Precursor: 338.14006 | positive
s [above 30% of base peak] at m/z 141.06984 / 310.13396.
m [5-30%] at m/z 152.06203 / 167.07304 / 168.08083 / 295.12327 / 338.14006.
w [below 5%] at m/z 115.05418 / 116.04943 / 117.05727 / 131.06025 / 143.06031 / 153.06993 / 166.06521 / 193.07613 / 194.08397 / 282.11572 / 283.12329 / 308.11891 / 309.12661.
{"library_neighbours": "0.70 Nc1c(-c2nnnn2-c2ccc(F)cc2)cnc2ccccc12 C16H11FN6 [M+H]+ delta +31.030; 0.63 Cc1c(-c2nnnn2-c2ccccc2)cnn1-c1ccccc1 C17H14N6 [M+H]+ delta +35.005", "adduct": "[M+H]+", "formula": "C21H15N5", "fragments": "152.06203 C12H8+, 116.04943 C8H6N+", "smiles": "c1ccc(-c2ccc(-n3nnnc3-c3c[nH]c4ccccc34)cc2)cc1", "instrument": "Orbitrap ID-X, MSn scans merged into one pseudo-MS2", "collision_energy": "stepped or merged NCE 20/30/40/60"}
